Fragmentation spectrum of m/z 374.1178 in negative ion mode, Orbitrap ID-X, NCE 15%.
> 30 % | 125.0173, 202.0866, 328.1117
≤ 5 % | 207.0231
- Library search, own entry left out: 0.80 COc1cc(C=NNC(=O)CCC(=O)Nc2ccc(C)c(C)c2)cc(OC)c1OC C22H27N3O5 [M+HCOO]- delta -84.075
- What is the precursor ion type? [M+HCOO]-
- Formulas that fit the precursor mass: C17H19N3O2S (-0.6 ppm), C17H16F5N (-2.1 ppm), C12H14F3N7O (-4.8 ppm); 26 CHNOPSFCl formulas within 5 ppm
- MolecularFormula: C17H19N3O2S
- Structure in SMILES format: Cc1ccc(NC(=O)CCC(=O)NN=Cc2cccs2)cc1C
